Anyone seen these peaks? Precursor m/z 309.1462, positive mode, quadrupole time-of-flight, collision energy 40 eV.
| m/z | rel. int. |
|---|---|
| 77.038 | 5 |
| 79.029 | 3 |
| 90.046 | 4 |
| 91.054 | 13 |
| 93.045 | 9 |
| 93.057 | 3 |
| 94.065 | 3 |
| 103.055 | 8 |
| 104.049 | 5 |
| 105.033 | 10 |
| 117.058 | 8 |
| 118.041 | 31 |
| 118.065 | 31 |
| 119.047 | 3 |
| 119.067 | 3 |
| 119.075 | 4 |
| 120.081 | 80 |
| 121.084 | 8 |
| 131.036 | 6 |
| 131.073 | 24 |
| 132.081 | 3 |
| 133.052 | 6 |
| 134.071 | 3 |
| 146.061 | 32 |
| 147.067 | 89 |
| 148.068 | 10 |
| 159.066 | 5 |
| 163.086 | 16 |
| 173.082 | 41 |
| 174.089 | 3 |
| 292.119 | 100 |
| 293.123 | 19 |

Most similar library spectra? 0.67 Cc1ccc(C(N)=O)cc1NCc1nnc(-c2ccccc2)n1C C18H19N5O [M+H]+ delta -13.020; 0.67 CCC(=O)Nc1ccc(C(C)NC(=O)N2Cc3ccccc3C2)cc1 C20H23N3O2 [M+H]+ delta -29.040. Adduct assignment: [M+H]+. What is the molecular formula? C16H16N6O. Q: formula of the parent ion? C16H17N6O+. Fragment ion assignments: 292.119 C16H14N5O+, 173.082 C9H9N4+, 147.067 C7H7N4+, 146.061 C9H8NO+, 131.073 C9H9N+, 120.081 C8H10N+, 118.065 C8H8N+, 118.041 C6H4N3+. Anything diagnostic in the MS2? 105.033 = benzoyl. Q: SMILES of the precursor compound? C1CN(c2nccnc2C#N)CCN1c1ccc(C(N)=O)cc1.
